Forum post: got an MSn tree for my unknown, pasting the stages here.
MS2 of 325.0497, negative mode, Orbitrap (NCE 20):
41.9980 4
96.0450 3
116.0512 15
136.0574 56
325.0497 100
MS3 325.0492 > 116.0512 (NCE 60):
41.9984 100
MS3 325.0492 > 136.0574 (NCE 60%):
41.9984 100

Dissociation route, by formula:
C11H15F2N2O3S2- -(C6H8FNO2S2)-> C5H7FNO-
C11H15F2N2O3S2- -(C6H7NO2S2)-> C5H8F2NO-
Question: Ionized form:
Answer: [M-H]-
Question: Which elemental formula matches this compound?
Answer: C11H16F2N2O3S2
Question: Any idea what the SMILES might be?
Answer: Cc1ncsc1CCS(=O)(=O)NC(=O)C(C)C(C)(F)F
